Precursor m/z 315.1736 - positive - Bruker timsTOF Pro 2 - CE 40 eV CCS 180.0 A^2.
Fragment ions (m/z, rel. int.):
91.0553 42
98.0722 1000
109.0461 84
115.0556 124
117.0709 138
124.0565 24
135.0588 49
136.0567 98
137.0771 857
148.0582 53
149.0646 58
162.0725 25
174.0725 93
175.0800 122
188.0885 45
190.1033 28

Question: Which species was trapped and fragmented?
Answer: [M+H]+
Question: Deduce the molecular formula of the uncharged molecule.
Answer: C16H19FN6
Question: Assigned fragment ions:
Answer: 137.0771 C9H10F+, 117.0709 C9H9+, 98.0722 C4H8N3+
Question: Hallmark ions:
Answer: 109.0461 = fluorobenzyl, 91.0553 = benzyl/tropylium
Question: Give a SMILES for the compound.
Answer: C(c1cn(C(C)c2ccc(F)cc2C)nn1)n1nc(C)nc1C
Question: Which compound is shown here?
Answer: 1-({1-[(1S)-1-(4-fluoro-2-methylphenyl)ethyl]-1H-1,2,3-triazol-4-yl}methyl)-3,5-dimethyl-1H-1,2,4-triazole
